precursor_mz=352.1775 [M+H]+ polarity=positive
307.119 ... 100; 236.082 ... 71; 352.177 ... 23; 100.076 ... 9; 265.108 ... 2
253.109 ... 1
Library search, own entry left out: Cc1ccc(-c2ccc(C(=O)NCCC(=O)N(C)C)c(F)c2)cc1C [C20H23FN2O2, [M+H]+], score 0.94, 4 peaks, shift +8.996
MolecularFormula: C19H21N5O2
Major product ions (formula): 307.119 C17H15N4O2+, 236.082 C14H10N3O+, 100.076 C5H10NO+
What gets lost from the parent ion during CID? C2H7N (dimethylamine or ethylamine) to 307.119
Rings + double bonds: 12
Present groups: amide, benzene ring, pyridine, pyrazole
Proposed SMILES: c1c(C(=O)NCCC(=O)N(C)C)cnc2c1cnn2Cc1ccccc1
Chemical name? 3-({1-benzyl-1H-pyrazolo[3,4-b]pyridin-5-yl}formamido)-N,N-dimethylpropanamide
MS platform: Bruker timsTOF Pro 2
Which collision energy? 20 eV
CCS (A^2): 195.2
